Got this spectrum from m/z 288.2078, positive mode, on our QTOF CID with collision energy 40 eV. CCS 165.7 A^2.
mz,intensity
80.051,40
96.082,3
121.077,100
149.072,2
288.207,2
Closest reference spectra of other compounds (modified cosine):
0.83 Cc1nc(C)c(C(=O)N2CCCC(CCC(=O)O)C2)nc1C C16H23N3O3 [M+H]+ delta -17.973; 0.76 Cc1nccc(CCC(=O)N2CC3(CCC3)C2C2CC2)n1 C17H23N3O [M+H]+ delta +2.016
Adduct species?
[M+H-H2O]+
Which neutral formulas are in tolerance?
C14H28FN3O3 (-1.3 ppm), C17H27N3O2 (+2.5 ppm), C16H32ClNO2 (-3.5 ppm), C10H24FN9O (+7.5 ppm), C14H31N3O2S (-8.6 ppm); 9 CHNOPSFCl formulas within 10 ppm
Formula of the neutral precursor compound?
C17H27N3O2
Give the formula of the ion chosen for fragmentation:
C17H26N3O+
MS2 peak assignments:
121.077 C7H9N2+, 96.082 C6H10N+, 80.051 C5H6N+
Assigned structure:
Cc1nc(C)c(C(=O)N2CCCC2(CO)CC(C)C)nc1C
